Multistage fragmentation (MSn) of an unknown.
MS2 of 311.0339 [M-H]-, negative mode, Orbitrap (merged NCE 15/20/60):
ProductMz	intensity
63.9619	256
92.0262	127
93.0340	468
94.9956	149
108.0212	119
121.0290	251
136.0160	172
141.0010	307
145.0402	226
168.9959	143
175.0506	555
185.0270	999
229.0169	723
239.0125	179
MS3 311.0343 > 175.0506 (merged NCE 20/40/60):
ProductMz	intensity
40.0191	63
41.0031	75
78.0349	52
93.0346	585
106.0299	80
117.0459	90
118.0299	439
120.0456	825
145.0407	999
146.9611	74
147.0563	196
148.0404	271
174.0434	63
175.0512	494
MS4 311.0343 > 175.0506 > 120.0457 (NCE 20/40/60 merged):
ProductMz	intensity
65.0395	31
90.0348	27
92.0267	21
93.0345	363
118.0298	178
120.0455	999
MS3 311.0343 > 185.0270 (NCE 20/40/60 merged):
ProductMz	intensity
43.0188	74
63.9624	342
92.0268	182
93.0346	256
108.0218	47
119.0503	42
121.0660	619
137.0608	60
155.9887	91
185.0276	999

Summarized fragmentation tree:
C12H11N2O6S- -(C4H2N2O3)-> C8H9O3S-
Q: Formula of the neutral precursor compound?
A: C12H12N2O6S
Q: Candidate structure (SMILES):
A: CCOc1ccc(S(=O)(=O)Nc2cnoc2)cc1C(=O)O
